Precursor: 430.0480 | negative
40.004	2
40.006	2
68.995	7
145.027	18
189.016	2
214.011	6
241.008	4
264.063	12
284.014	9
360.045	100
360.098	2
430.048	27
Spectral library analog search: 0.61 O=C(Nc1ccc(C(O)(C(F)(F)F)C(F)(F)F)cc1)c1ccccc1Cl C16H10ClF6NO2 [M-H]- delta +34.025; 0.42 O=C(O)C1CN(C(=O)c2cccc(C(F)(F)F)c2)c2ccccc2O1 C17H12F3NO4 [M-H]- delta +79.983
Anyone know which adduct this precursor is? [M-H]-
Candidate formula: C17H10F9NO2
In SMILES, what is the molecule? O=C(Nc1ccc(C(O)(C(F)(F)F)C(F)(F)F)cc1)c1ccc(C(F)(F)F)cc1
Instrument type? Orbitrap ID-X
CE: 45% (normalized)
